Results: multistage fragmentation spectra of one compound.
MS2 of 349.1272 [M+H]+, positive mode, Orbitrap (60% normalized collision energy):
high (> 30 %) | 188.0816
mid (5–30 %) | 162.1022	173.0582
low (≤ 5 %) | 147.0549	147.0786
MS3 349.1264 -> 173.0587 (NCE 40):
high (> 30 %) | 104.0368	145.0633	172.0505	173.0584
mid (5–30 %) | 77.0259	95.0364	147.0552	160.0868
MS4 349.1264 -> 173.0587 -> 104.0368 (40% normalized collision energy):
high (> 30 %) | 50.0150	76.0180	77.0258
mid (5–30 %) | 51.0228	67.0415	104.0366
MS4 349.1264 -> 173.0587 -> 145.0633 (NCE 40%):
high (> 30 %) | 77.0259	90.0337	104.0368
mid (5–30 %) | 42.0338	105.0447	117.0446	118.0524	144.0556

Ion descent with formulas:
C17H16F3N4O+ -(C8H9F3N)-> C9H7N3O+ -(C3H3NO)-> C6H4N2+
C17H16F3N4O+ -(C8H9F3N)-> C9H7N3O+ -(CO)-> C8H7N3+
1. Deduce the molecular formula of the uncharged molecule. C17H15F3N4O
2. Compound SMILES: Cc1nc2cc(NC(=O)Nc3cccc(C(F)(F)F)c3)ccc2n1C
